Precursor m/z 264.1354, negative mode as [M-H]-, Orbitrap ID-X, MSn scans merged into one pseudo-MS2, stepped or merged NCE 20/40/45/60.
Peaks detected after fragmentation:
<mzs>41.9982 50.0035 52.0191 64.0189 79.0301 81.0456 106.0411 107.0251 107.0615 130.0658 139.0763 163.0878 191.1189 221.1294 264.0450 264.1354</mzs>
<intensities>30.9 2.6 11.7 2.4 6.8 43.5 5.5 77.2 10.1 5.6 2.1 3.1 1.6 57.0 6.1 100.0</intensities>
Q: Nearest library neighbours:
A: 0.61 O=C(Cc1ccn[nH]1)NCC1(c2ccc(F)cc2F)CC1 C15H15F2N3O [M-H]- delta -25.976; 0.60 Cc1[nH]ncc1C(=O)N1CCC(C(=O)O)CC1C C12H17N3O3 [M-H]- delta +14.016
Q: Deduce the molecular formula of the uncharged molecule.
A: C13H19N3O3
Q: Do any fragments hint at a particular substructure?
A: 41.9982 = cyanate
Q: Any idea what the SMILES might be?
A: CCC1CC(C(=O)Nc2c[nH]c(C(N)=O)c2)CCO1
